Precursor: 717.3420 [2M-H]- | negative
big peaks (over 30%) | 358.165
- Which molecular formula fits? C20H25NO5
- Main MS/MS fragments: 358.165 C20H24NO5-
- Instrument: Bruker timsTOF Pro 2
- Collision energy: 20 eV
- Collision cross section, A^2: 256.1
